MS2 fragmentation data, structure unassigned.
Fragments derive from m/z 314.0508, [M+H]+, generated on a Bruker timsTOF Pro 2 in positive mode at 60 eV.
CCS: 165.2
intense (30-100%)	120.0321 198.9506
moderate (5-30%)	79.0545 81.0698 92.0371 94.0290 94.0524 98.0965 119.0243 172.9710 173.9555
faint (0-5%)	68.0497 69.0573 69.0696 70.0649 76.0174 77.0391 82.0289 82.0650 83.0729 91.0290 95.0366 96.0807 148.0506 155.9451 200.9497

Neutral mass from [M+H]+: 314.0508 - 1.0073 = 313.0435 Da.
Elemental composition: C12H16BrN3O2, +3.0 ppm, RDBE 6.
Reading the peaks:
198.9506 C6H4BrN2O+, loss of C6H13NO
172.9710 C5H6BrN2+, loss of C7H11NO2
120.0321 C6H4N2O+, loss of C6H13BrNO
119.0243 C6H3N2O+, loss of C6H14BrNO
98.0965 C6H12N+, loss of C6H5BrN2O2
92.0371 C5H4N2+, loss of C7H13BrNO2
79.0545 C6H7+, loss of C6H10BrN3O2
Proposed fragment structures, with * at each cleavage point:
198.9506 *C(=O)Nc1ccncc1Br
172.9710 *Nc1ccncc1Br
120.0321 *C(=O)Nc1ccncc1*
119.0243 *C(=O)Nc1ccncc1*
Hit: N-(3-bromopyridin-4-yl)-3-(1-hydroxyethyl)pyrrolidine-1-carboxamide, C12H16BrN3O2, CC(O)C1CCN(C(=O)Nc2ccncc2Br)C1
Without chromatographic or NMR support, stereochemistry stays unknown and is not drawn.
